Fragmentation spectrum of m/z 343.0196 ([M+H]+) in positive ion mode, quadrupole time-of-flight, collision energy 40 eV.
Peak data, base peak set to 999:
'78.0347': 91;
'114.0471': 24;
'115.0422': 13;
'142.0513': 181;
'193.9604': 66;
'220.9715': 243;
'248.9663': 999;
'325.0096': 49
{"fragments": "325.0096 C15H10BrN4+; 248.9663 C10H6BrN2O+; 220.9715 C9H6BrN2+; 142.0513 C9H6N2+; 78.0347 C5H4N+", "formula": "C15H11BrN4O", "smiles": "O=C(Nc1ccccn1)c1ccc(-n2cc(Br)cn2)cc1", "name": "4-(4-bromo-1H-pyrazol-1-yl)-N-(pyridin-2-yl)benzamide"}
